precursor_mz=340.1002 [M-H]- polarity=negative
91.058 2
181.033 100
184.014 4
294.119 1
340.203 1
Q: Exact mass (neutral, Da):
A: 341.1086
Q: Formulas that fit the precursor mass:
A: C13H22Cl2FN3O2 (+0.5 ppm), C19H19NO3S (-3.2 ppm), C9H15ClF3N9 (-4.8 ppm), C13H17FN5O3P (+6.4 ppm), C9H17ClF5N5O (+9.7 ppm); 71 CHNOPSFCl formulas within 10 ppm
Q: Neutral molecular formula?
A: C19H19NO3S
Q: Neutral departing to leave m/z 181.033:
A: C10H9NO
Q: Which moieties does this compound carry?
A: amide; sulfone; benzene ring
Q: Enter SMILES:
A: O=C(NC1(c2ccccc2)CC1)C1CCS(=O)(=O)c2ccccc21
Q: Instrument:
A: Bruker timsTOF Pro 2
Q: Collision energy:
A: stepped 20/40/60 eV
Q: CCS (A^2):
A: 191.4
